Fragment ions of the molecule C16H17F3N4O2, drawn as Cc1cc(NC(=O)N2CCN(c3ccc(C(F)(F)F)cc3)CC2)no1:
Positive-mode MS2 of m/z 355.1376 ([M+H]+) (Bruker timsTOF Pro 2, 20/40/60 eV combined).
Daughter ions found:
mz,intensity
69.9925,73
83.0241,32
118.0655,43
119.0732,60
125.0351,805
188.0691,289
229.0951,26
231.1113,999
257.0897,22
